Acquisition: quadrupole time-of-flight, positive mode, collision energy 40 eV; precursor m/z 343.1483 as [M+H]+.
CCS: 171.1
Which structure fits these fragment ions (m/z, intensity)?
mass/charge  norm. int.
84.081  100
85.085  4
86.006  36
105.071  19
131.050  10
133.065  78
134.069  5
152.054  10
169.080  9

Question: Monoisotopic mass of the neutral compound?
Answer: 342.1402
Question: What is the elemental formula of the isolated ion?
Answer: C19H23N2O2S+
Question: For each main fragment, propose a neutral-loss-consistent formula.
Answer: 133.065 C9H9O+; 86.006 C3H4NS+; 84.081 C5H10N+
Question: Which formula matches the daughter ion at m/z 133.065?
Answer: C9H9O+
Question: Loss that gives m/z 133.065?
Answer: C10H14N2OS
Question: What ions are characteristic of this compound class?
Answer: 84.081 = tetrahydropyridinium (piperidine type)
Question: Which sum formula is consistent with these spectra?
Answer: C19H22N2O2S
Question: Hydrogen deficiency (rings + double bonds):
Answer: 10
Question: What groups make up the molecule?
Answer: amide; benzene ring; piperidine; thiazole
Question: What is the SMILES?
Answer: O=C(CC1CCOc2ccccc21)N1CCCCC1c1nccs1
